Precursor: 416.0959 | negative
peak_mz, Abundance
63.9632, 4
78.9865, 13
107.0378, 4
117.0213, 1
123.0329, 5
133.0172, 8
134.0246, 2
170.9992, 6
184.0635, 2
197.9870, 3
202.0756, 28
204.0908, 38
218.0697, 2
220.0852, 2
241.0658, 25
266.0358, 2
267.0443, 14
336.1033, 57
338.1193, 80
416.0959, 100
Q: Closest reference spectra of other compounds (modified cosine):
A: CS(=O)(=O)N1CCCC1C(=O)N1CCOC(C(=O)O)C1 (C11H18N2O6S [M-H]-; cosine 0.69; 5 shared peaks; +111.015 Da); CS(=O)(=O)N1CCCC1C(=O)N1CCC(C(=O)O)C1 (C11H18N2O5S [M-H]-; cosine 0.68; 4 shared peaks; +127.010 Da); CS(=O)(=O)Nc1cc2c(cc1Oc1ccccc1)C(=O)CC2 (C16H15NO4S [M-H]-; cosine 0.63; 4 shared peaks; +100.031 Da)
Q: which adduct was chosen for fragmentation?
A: [M-H]-
Q: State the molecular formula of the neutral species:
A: C16H23N3O6S2
Q: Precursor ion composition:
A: C16H22N3O6S2-
Q: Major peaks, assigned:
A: 338.1193 C15H20N3O4S-, 336.1033 C15H18N3O4S-, 267.0443 C11H11N2O4S-, 241.0658 C10H13N2O3S-, 133.0172 C7H3NO2-, 107.0378 C6H5NO-, 78.9865 CH3O2S-, 63.9632 O2S-
Q: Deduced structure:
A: CS(=O)(=O)N1CCCC1C(=O)Nc1cc(S(=O)(=O)N2CCCC2)ccc1O
Q: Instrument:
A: Bruker timsTOF Pro 2
Q: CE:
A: stepped 20/40/60 eV
Q: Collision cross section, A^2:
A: 194.9
